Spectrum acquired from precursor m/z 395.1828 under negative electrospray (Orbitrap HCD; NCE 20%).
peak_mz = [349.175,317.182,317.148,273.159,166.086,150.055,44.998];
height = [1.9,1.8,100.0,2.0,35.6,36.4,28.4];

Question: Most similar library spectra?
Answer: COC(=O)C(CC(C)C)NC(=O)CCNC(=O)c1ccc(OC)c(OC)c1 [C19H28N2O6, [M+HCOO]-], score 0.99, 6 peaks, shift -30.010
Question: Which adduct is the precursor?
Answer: [M+HCOO]-
Question: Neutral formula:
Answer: C18H26N2O5
Question: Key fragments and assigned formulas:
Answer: 44.998 CHO2-
Question: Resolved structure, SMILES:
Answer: COC(=O)C(CC(C)C)NC(=O)CCNC(=O)c1cccc(OC)c1
